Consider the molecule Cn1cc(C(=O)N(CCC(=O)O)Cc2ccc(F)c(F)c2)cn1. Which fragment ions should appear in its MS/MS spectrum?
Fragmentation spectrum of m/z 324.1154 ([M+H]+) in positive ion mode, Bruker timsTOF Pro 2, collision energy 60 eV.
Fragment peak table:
small peaks (up to 5%):
82.0291 [C4H4NO+] / 107.0298
mid-size peaks (5 to 30%):
101.0209
big peaks (over 30%):
109.0404 / 127.0364 [C7H5F2+]
Collision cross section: 171.9
